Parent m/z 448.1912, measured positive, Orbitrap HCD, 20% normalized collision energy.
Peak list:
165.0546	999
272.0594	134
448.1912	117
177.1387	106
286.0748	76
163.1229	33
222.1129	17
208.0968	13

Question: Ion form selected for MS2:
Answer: [M+H]+
Question: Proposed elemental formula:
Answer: C22H29N3O5S
Question: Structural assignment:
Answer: COc1cccc(OC)c1C(=O)NCCS(=O)(=O)N1CCN(Cc2ccccc2)CC1
